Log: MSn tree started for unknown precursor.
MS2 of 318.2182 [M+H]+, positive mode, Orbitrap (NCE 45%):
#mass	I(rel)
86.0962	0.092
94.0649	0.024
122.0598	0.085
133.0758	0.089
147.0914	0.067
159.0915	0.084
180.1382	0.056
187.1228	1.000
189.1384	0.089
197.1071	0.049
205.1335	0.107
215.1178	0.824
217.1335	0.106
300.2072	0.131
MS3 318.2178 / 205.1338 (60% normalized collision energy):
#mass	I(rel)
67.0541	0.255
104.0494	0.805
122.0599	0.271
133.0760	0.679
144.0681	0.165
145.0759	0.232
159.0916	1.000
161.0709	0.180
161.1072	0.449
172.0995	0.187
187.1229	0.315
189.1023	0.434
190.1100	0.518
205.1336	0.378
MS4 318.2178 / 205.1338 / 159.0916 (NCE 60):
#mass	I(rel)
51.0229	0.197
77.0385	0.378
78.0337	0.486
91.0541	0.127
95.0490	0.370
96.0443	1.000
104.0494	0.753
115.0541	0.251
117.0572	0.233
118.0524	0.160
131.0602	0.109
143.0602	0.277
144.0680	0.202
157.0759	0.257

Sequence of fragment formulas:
C18H28N3O2+, minus C6H11NO gives C12H17N2O+, minus C2H6O gives C10H11N2+
Question: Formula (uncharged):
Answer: C18H27N3O2
Question: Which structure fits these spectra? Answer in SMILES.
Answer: CC(O)c1cccc(N2CCC(C(=O)N3CCCCC3)CC2)n1
